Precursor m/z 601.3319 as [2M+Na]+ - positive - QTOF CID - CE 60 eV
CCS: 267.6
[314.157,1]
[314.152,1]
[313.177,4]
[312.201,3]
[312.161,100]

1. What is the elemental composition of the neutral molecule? C14H27NO3S
2. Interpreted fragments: 312.161 C14H27NNaO3S+
3. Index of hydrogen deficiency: 2
